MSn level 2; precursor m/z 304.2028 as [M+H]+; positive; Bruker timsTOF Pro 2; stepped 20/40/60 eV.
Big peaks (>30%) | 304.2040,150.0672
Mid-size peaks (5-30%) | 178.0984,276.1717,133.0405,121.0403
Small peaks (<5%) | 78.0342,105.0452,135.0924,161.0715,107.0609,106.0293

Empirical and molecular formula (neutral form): C17H25N3O2
Suggested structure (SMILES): COCC1(NC(=O)c2ccc(N3CCC3)nc2)CCCCC1
